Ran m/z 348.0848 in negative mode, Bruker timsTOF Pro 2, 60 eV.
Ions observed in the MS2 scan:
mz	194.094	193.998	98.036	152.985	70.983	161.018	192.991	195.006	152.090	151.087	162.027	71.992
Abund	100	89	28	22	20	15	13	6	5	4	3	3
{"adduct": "[M-H]-", "neutral_mass": "349.0919", "precursor_ion": "C16H18N3O2S2-", "formula": "C16H19N3O2S2", "rdbe": "9", "smiles": "Cc1ccc(-c2csc(NC(=O)CN3CCCCCC3=O)n2)s1"}
